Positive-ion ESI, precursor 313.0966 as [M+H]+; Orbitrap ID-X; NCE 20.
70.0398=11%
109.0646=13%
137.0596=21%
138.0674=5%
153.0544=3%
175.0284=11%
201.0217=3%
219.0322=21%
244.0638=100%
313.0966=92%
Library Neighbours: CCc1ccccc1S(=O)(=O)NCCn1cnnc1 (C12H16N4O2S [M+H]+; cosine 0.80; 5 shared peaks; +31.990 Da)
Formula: C12H16N4O4S
Fragments: 244.0638 C10H14NO4S+; 137.0596 C8H9O2+; 109.0646 C7H9O+
Smiles: COc1ccc(S(=O)(=O)NCCn2cncn2)cc1OC
